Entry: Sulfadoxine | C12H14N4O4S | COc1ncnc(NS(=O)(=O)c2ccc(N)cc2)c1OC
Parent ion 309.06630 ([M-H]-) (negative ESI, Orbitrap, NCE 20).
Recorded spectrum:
215.05672 / 6, 224.99600 / 2, 230.08011 / 9, 279.01852 / 4, 294.04202 / 30, 309.06543 / 100
